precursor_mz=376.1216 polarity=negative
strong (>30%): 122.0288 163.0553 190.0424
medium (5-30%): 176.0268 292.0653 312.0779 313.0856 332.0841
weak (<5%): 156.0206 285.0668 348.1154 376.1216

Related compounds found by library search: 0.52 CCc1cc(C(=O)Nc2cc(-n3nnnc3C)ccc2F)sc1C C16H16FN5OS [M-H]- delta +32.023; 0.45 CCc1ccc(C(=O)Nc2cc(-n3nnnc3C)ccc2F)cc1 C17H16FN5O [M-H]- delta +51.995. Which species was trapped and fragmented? [M-H]-. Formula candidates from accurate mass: C20H16FN5O2 (+0.2 ppm), C11H19N7O8 (-1.7 ppm), C10H22F3N7OS2 (+2.5 ppm), C17H17F2N5O3 (-2.8 ppm); 55 CHNOPSFCl formulas within 5 ppm. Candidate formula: C20H16FN5O2. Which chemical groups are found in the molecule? amide, methoxy, benzene ring, aryl fluoride. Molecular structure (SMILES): COc1ccc(C(=O)Nc2ccc(F)c(-n3nnnc3C)c2)c2ccccc12. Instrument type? Orbitrap ID-X. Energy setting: NCE 30.
